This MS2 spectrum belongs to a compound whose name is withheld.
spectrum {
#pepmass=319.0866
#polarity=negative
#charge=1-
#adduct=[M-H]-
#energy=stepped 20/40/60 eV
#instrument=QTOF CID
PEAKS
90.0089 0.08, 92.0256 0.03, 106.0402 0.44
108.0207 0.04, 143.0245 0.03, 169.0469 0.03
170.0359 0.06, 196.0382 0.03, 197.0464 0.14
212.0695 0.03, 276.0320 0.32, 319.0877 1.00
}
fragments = 276.0320 C11H8N4O3S-; 106.0402 C5H4N3-; 92.0256 C4H2N3-; 90.0089 C4N3-
formula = C14H16N4O3S
smiles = CC(C)Oc1ccc(S(=O)(=O)Nc2nn(C)cc2C#N)cc1
